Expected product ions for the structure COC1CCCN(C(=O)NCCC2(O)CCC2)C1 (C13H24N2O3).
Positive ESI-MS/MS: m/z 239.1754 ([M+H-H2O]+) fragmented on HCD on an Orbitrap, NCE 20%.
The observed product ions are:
# Intense
239.1754 [C13H23N2O2+]	142.0862 [C7H12NO2+]	116.1069 [C6H14NO+]
# Moderate
171.1128 [C8H15N2O2+]	84.0807 [C5H10N+]
# Faint
159.1128 [C7H15N2O2+]
